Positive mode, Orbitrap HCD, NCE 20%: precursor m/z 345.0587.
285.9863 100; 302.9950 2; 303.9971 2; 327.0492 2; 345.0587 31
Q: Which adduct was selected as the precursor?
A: [M+H]+
Q: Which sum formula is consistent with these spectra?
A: C17H17BrN2O
Q: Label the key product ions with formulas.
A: 285.9863 C14H9BrNO+
Q: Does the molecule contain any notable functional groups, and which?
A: lactam, aniline nitrogen, benzene ring, aryl bromide
Q: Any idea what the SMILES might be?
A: CCCN1C(=O)c2ccccc2NC1c1ccc(Br)cc1
Q: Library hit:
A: 2-(4-bromophenyl)-3-propyl-2,3-dihydroquinazolin-4(1H)-one
